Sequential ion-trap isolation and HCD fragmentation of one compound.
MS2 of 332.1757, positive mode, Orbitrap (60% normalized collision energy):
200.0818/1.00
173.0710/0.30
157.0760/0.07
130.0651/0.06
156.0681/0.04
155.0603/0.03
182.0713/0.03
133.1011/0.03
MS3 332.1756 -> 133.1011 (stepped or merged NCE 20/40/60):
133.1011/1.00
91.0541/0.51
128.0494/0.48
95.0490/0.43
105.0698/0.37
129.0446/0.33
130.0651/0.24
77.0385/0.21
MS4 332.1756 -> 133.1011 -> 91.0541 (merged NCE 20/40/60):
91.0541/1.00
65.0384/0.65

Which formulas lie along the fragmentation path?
C21H22N3O+ -(C11H9N3O)-> C10H13+ -(C3H6)-> C7H7+
1. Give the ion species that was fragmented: [M+H]+
2. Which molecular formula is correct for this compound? C21H21N3O
3. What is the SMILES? c1cc(C(C)NC(=O)c2ccc(-c3cccnc3)nc2)c(C)cc1C
